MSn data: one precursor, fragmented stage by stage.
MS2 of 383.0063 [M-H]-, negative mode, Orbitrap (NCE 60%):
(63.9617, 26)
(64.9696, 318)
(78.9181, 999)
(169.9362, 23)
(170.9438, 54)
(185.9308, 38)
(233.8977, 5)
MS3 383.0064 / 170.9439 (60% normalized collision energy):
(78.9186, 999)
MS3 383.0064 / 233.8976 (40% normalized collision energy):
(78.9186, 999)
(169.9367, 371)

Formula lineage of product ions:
C15H16BrN2O3S-, minus C9H12N2O2S gives C6H4BrO-
C15H16BrN2O3S-, minus C9H13N2 gives C6H3BrO3S-
Formula: C15H17BrN2O3S
Name: 4-bromo-3-propoxy-N-(4-pyridinylmethyl)benzenesulfonamide
Smiles: CCCOc1cc(S(=O)(=O)NCc2ccncc2)ccc1Br
